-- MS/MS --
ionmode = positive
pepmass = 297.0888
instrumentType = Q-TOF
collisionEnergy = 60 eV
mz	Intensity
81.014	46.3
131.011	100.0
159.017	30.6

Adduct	[M+H]+
Formula	C11H15F3N2O2S
Precursor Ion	C11H16F3N2O2S+
Fragments	131.011 C6H2F3+
Groups	primary amine, sulfonamide, benzene ring, aryl fluoride
Smiles	C(N)(CCC)CNS(=O)(=O)c1cc(F)c(F)c(F)c1
